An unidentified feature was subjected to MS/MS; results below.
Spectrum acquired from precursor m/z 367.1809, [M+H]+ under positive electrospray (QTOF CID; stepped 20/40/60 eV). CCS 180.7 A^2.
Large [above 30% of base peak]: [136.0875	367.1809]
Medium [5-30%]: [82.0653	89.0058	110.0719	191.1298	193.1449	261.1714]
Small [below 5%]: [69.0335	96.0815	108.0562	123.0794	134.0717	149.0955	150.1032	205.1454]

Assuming [M+H]+, what neutral mass results? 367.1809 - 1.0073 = 366.1736 Da.
Elemental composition C17H26N4O3S (+2.9 ppm, RDBE 7), picked from 60 formulas within 10 ppm.
Main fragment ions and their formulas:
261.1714 C14H21N4O+, loss of C3H6O2S
193.1449 C10H17N4+, loss of C7H10O3S
191.1298 C10H15N4+, loss of C7H12O3S
150.1032 C8H12N3+, loss of C9H15NO3S
136.0875 C7H10N3+, loss of C10H17NO3S
110.0719 C5H8N3+, loss of C12H19NO3S
89.0058 C3H5OS+, loss of C14H22N4O2
82.0653 C5H8N+, loss of C12H19N3O3S
Our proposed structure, CC(C)(C(=O)N1CCC(c2nncn2C2CC2)CC1)S(=O)(=O)C1CC1, matches the formula C17H26N4O3S.
